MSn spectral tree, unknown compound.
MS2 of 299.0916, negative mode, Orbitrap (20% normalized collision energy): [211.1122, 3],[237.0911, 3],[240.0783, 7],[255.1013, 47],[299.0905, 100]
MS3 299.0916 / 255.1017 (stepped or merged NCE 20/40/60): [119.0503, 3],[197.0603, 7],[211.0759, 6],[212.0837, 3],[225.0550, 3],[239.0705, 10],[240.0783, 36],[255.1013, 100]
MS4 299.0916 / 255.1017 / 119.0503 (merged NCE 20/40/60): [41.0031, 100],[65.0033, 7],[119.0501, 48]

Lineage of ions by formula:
C17H15O5-, minus CO2 gives C16H15O3-, minus C8H8O2 gives C8H7O-
{"adduct": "[M-H]-", "formula": "C17H16O5", "smiles": "c12c(C)cc(O)c(C)c1OC(=O)c1c(C)cc(O)c(C)c1O2", "name": "3,9-dihydroxy-1,4,7,10-tetramethylbenzo[b][1,4]benzodioxepin-6-one"}
